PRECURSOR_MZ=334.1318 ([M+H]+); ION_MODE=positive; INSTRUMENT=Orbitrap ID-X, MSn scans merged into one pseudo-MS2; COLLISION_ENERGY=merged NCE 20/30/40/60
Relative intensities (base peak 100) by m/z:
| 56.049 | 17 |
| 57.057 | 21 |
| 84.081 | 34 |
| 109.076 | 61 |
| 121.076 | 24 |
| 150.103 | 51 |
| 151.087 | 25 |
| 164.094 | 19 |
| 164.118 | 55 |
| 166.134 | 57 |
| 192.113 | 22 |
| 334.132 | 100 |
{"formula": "C17H20ClN3O2", "smiles": "Cn1cc(C2CCN(C(=O)COc3ccccc3Cl)CC2)cn1"}
